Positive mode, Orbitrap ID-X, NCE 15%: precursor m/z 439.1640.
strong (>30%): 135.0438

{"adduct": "[M+H]+", "candidate_formulas": "C22H22F4N2O3 (+0.2 ppm), C28H23FN2S (+0.3 ppm), C27H22N2O4 (-2.8 ppm), C15H29ClF2N2O8 (-3.0 ppm), C20H22N8O2S (-4.4 ppm); 117 CHNOPSFCl formulas within 5 ppm", "formula": "C27H22N2O4", "fragments": "135.0438 C8H7O2+", "smiles": "COc1ccc(C(=O)NN2C(=O)C3C4c5ccccc5C(C)(c5ccccc54)C3C2=O)cc1"}
